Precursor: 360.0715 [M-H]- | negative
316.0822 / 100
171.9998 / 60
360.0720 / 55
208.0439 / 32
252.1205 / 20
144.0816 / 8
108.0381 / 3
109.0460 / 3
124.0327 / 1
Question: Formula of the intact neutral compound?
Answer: C18H16FNO4S
Question: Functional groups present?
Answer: carboxylic acid; aniline nitrogen; sulfonamide; benzene ring; aryl fluoride
Question: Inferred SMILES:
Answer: Cc1cc(F)c(S(=O)(=O)N2CC3(CC3)c3ccccc32)cc1C(=O)O
Question: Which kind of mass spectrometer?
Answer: Bruker timsTOF Pro 2
Question: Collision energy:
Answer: 20 eV
Question: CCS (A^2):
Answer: 176.9
